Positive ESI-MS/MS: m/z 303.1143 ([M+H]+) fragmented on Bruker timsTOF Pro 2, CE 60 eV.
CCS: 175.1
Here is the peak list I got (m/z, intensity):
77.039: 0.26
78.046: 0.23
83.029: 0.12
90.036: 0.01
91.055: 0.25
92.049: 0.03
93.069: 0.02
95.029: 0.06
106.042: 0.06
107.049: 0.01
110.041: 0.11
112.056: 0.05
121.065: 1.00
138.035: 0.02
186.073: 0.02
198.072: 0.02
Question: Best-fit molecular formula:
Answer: C16H15FN2O3
Question: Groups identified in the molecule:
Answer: amide, methoxy, benzene ring, aryl fluoride
Question: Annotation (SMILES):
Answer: COc1ccc(CC(=O)Nc2ccc(F)c(C(N)=O)c2)cc1
Question: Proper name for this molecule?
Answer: 2-fluoro-5-[2-(4-methoxyphenyl)acetamido]benzamide
